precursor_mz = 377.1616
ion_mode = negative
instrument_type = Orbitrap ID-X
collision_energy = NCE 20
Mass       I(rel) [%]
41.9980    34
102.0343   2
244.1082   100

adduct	[M-H]-
candidate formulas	C21H22N4O3 (-0.8 ppm), C20H30Cl2F2 (-1.0 ppm), C17H26F3N2O2P (+1.3 ppm), C12H28ClFN4O6 (+1.9 ppm), C21H25ClF2N2 (+3.8 ppm); 43 CHNOPSFCl formulas within 5 ppm
formula	C21H22N4O3
fragments	244.1082 C13H14N3O2-; 41.9980 CNO-
smiles	CCOc1ncc(C)c2c1C(c1ccc(C#N)cc1OC)C(C(N)=O)=C(C)N2
name	Finerenone
